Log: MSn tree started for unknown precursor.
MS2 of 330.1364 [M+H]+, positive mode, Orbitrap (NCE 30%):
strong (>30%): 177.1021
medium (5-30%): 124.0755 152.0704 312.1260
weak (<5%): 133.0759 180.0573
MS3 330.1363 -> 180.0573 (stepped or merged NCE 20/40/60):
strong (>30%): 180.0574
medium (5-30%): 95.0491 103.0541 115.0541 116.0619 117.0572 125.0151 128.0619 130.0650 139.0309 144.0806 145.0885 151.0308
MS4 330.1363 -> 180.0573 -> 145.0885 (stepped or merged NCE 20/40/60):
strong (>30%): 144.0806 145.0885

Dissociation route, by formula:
C18H21ClN3O+ -(C8H10N2O)-> C10H11ClN+ -(Cl)-> C10H11N+
- Predicted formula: C18H20ClN3O
- Annotated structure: CCc1ccnc(C(=O)N2CCNC(c3ccc(Cl)cc3)C2)c1
